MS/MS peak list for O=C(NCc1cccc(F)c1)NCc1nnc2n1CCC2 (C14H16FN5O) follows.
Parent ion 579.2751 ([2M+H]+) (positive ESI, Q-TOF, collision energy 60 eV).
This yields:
165.077 999 C7H9N4O+
139.098 846 C6H11N4+
122.073 450
290.142 330 C14H17FN5O+
77.026 64
